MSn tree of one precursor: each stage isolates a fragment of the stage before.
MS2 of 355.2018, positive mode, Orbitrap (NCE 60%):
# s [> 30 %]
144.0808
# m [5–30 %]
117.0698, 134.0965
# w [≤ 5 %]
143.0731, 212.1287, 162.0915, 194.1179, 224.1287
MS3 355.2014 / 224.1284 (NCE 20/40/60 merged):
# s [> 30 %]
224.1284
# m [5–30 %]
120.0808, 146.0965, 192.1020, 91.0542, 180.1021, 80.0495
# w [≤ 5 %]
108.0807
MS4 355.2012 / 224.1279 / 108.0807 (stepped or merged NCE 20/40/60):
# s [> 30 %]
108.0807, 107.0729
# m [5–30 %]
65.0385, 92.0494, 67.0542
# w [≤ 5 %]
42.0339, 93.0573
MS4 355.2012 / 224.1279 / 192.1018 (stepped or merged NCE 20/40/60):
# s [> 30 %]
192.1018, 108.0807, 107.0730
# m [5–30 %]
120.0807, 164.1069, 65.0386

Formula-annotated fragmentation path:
C21H27N2O3+, minus C9H9N gives C12H18NO3+, minus C5H8O3 gives C7H10N+
C21H27N2O3+, minus C9H9N gives C12H18NO3+, minus CH4O gives C11H14NO2+
1. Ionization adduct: [M+H]+
2. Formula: C21H26N2O3
3. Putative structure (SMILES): c12c([nH]c3ccccc13)C1CC3C(CCC(O)C3C(=O)OC)CN1CC2
4. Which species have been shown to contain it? Catharanthus roseus, Rauvolfia serpentina, Uncaria callophylla, Catharanthus lanceus, among others
